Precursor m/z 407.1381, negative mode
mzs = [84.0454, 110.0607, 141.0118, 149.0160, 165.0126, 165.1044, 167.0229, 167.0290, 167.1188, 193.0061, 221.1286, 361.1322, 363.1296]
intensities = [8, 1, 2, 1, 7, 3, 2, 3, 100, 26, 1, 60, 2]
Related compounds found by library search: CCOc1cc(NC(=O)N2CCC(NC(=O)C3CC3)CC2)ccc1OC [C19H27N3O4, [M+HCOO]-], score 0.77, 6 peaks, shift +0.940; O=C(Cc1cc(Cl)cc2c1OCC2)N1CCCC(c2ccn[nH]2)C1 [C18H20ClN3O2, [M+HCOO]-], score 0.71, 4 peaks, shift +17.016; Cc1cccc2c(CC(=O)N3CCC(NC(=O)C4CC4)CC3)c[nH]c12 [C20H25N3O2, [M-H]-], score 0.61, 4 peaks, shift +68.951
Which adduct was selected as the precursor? [M+HCOO]-
So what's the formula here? C19H23ClN2O3
Note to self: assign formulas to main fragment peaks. 361.1322 C19H22ClN2O3-; 193.0061 C10H6ClO2-; 167.1188 C9H15N2O-; 165.0126 C9H6ClO-; 84.0454 C4H6NO-
Putative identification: N-[1-(6-chloro-3,4-dihydro-2H-1-benzopyran-3-carbonyl)piperidin-4-yl]cyclopropanecarboxamide
Please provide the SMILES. C(=O)(NC1CCN(C(=O)C2COc3ccc(Cl)cc3C2)CC1)C1CC1
Which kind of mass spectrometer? Bruker timsTOF Pro 2
CE: 40 eV
Collision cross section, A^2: 203.6
